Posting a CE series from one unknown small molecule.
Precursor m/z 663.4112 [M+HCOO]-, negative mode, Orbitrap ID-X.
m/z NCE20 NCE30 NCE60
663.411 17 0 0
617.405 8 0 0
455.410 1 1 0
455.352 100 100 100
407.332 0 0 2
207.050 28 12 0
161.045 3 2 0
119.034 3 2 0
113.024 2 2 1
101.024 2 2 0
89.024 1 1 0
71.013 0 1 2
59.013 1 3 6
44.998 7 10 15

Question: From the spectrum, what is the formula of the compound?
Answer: C36H58O8
Question: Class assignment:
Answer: Prenol lipids
Question: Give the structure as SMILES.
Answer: CC1(C)CCC2(C(=O)OC3OC(CO)C(O)C(O)C3O)CCC3(C)C(=CCC4C5(C)CCC(O)C(C)(C)C5CCC43C)C2C1
